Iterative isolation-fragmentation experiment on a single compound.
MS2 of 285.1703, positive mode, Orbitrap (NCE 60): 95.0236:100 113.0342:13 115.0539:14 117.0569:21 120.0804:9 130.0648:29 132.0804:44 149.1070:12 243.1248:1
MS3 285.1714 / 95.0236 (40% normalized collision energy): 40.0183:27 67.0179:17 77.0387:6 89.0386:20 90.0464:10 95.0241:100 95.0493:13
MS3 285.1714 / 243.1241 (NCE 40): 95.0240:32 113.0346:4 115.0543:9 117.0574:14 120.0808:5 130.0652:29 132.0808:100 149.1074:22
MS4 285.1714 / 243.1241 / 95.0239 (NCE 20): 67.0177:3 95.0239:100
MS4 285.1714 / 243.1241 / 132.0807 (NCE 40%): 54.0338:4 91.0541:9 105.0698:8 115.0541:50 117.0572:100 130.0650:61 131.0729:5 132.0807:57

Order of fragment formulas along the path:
C16H21N4O+, minus C12H18N2 gives C4H3N2O+
C16H21N4O+, minus C3H6 gives C13H15N4O+, minus C9H12N2 gives C4H3N2O+
C16H21N4O+, minus C3H6 gives C13H15N4O+, minus C4H5N3O gives C9H10N+
{"adduct": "[M+H]+", "formula": "C16H20N4O", "smiles": "CC(C)n1nccc1C(=O)N1CCCC1c1cccnc1"}
